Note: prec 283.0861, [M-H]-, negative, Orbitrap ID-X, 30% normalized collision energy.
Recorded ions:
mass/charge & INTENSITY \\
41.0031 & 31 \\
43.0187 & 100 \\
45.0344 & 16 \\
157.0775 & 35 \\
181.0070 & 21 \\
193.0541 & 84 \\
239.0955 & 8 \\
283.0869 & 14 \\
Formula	C13H17ClN2O3
Smiles	CCOC1CCCN(c2ncc(C(=O)O)cc2Cl)C1
